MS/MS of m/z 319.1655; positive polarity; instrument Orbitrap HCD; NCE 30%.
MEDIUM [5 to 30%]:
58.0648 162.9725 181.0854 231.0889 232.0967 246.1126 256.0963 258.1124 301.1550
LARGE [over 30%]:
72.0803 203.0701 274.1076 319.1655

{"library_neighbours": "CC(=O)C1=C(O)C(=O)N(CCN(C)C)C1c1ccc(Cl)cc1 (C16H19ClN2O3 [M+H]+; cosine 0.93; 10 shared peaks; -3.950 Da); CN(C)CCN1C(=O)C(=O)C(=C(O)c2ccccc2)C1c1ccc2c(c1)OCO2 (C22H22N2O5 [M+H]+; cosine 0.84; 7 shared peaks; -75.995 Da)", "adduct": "[M+H]+", "formula": "C17H22N2O4", "fragments": "301.1550 C17H21N2O3+, 274.1076 C15H16NO4+, 258.1124 C15H16NO3+, 246.1126 C14H16NO3+, 232.0967 C13H14NO3+, 203.0701 C12H11O3+, 72.0803 C4H10N+, 58.0648 C3H8N+", "diagnostic_ions": "58.0648 = dimethyliminium", "groups": "lactam, ketone, methoxy, tertiary amine, benzene ring", "smiles": "C1(=O)C(O)=C(C(C)=O)C(c2ccccc2OC)N1CCN(C)C"}
